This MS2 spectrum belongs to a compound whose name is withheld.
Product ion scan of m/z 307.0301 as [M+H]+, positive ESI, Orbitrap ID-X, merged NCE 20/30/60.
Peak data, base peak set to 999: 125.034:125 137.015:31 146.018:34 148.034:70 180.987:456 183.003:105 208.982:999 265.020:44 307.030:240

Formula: C14H11ClN2O2S
Smiles: Cc1ccc2c(Cl)c(C(=O)Nc3cc(C)on3)sc2c1
